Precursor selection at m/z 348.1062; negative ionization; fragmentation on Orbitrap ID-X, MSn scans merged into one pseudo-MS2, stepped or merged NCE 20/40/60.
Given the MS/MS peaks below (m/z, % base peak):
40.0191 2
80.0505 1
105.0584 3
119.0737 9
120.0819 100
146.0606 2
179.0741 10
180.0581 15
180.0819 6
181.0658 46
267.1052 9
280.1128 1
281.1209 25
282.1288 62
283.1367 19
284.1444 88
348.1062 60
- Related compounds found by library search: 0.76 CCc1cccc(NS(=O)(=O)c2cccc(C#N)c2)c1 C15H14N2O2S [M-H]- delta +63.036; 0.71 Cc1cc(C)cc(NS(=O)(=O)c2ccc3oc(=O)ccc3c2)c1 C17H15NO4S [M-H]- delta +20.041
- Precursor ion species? [M-H]-
- exact_mass_neutral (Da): 349.1136
- Elemental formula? C21H19NO2S
- Predicted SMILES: Cc1cc(C)cc(NS(=O)(=O)c2ccc3c(c2)Cc2ccccc2-3)c1
